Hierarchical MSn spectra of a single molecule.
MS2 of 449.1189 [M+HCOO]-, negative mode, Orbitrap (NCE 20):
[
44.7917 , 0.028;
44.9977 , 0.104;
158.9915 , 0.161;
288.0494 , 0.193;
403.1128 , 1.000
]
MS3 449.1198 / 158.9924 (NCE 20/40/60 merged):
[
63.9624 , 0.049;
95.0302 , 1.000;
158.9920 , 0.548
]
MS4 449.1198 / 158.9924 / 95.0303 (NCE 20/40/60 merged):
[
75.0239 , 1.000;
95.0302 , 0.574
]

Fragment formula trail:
C21H22FN2O6S-, minus C15H18N2O4 gives C6H4FO2S-, minus O2S gives C6H4F-
From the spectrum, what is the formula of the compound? C20H21FN2O4S. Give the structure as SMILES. c1(S(=O)(=O)c2ccc(F)cc2)cn(CC(=O)NCCCOC)c2ccccc12.
